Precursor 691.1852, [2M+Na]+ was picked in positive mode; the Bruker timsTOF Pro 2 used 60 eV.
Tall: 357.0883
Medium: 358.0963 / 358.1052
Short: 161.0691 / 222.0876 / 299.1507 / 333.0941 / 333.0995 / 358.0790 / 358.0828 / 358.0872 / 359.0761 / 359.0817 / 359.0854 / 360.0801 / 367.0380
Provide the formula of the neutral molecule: C16H18N2O4S. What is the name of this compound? 2-(ethanesulfonyl)-N-(6-methoxypyridin-3-yl)-N-methylbenzamide. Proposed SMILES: CCS(=O)(=O)c1ccccc1C(=O)N(C)c1ccc(OC)nc1.
